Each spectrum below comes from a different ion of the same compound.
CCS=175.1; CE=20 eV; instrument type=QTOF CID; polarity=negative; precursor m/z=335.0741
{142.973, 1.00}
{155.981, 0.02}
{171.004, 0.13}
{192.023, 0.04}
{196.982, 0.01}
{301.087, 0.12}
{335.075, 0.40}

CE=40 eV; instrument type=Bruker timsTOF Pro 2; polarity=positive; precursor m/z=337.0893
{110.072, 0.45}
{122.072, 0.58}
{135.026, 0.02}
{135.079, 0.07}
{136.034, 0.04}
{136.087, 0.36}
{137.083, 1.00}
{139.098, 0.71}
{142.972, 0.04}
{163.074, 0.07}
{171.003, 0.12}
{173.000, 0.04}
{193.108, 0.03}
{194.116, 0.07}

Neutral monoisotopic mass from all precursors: 336.0814 from 335.0741 as [M-H]-, 336.0820 from 337.0893 as [M+H]+.
What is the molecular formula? C15H17ClN4OS. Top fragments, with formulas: from the [M+H]+ precursor, 171.003 C8H8ClS+; 139.098 C6H11N4+; 137.083 C6H9N4+; 122.072 C6H8N3+; 110.072 C5H8N3+. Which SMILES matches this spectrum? CC(Sc1ccc(Cl)cc1)C(=O)NCc1nnc2n1CCC2.
